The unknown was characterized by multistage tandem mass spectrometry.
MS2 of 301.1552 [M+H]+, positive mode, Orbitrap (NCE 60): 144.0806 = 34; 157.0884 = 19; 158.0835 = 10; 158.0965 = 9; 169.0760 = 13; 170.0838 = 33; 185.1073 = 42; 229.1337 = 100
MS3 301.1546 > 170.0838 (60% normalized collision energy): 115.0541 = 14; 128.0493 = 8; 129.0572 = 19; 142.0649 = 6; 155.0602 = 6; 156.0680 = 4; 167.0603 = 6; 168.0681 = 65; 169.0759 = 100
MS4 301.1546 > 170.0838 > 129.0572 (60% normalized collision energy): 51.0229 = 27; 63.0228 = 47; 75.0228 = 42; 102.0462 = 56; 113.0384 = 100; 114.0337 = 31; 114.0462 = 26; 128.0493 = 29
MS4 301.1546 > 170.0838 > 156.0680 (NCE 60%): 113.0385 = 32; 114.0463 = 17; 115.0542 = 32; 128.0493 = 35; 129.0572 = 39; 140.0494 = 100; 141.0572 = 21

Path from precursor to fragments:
C17H21N2O3+ -(C6H11O3)-> C11H10N2+ -(C2H3N)-> C9H7N+
C17H21N2O3+ -(C6H11O3)-> C11H10N2+ -(CH2)-> C10H8N2+
Question: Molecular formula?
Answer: C17H20N2O3
Question: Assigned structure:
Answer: CCOC(=O)c1cnc2ccc(C)cc2c1N1CCOCC1
